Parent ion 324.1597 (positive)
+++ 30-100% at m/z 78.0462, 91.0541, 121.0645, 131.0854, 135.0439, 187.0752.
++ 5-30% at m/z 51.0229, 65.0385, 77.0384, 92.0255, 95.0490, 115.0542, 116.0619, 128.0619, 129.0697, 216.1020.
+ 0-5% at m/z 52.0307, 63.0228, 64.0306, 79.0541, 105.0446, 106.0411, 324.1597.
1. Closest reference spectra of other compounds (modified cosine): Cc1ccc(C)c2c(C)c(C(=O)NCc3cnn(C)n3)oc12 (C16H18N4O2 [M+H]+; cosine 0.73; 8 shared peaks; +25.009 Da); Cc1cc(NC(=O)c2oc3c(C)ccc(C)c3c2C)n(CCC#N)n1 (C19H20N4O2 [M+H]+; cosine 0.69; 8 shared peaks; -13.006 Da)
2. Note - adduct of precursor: [M+H]+
3. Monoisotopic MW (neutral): 323.1521
4. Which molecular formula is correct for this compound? C20H21NO3
5. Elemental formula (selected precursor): C20H22NO3+
6. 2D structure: COc1ccc(CNC(=O)c2oc3c(C)c(C)ccc3c2C)cc1
7. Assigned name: N-(4-methoxybenzyl)-3,6,7-trimethyl-1-benzofuran-2-carboxamide
8. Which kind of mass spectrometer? Orbitrap ID-X, MSn scans merged into one pseudo-MS2
9. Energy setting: NCE 15/20/30/40/60 merged
